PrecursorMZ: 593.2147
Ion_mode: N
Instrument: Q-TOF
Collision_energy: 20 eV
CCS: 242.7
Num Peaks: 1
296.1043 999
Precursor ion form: [2M-H]-. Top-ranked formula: C16H15N3O3. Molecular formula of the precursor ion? C32H29N6O6-.
